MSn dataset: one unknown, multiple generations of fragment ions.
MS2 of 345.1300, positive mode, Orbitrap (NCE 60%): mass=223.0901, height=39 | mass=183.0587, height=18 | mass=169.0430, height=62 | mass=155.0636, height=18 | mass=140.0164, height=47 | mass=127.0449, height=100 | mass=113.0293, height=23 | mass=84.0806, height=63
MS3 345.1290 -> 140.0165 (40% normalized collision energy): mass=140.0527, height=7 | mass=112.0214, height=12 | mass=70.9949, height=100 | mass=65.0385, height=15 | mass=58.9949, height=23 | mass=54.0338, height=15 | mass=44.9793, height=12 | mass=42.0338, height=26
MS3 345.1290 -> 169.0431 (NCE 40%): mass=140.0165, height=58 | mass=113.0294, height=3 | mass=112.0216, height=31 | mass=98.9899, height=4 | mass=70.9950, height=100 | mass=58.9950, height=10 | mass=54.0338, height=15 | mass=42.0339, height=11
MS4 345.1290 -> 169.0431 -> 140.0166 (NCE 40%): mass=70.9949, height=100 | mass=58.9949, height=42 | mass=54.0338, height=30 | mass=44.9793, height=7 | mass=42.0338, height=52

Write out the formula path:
C15H25N2O3S2+ -(C9H19NO2S)-> C6H6NOS+
C15H25N2O3S2+ -(C8H16O2S)-> C7H9N2OS+ -(CH3N)-> C6H6NOS+
- Adduct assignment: [M+H]+
- Give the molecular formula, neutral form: C15H24N2O3S2
- SMILES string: Cc1nc(C)c(C(=O)N2CCC(S(=O)(=O)CC(C)C)CC2)s1
